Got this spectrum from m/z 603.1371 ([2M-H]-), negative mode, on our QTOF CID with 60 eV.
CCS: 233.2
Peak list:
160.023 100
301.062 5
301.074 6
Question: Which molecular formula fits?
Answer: C15H14N2O3S
Question: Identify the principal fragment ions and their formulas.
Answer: 160.023 C9H6NS-
Question: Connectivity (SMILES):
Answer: O=C(O)C1CCN(C(=O)c2cc(-c3ccccc3)ns2)C1
